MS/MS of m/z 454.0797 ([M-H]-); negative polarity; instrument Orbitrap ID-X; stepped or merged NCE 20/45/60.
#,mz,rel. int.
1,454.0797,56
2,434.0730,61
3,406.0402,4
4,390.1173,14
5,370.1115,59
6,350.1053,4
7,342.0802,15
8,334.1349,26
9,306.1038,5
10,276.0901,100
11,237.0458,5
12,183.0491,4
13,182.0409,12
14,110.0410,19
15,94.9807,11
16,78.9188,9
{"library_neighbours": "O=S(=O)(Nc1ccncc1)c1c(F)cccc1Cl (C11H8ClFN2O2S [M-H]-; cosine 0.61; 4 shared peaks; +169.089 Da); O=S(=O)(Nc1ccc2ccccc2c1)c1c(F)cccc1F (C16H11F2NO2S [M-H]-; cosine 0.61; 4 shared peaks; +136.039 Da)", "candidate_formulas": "C23H19ClFN3O2S (-0.2 ppm), C18H20Cl2FN7S (+1.7 ppm), C26H12F3N3O2 (-2.6 ppm), C20H20ClF2N3O3S (-2.7 ppm); 164 CHNOPSFCl formulas within 5 ppm", "formula": "C20H20ClF2N3O3S", "class": "Benzenoids > Benzene and substituted derivatives > Sulfanilides", "smiles": "O=C(c1cc(S(=O)(=O)Nc2ccccc2F)c(F)cc1Cl)N1CCN2CCCC2C1"}
